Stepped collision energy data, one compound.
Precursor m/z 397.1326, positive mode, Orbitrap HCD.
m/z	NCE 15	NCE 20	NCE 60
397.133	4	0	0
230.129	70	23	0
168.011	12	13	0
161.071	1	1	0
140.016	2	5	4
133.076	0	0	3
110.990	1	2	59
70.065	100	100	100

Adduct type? [M+H]+. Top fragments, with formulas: 230.129 C13H16N3O+; 168.011 C7H6NO2S+; 110.990 C5H3OS+; 70.065 C4H8N+. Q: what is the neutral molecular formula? C20H20N4O3S. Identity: N-(2-{2-[3-(3-METHYLPHENYL)-1,2,4-OXADIAZOL-5-YL]PYRROLIDIN-1-YL}-2-OXOETHYL)THIOPHENE-2-CARBOXAMIDE. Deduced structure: c1csc(C(=O)NCC(=O)N2CCCC2c2nc(-c3cccc(C)c3)no2)c1.
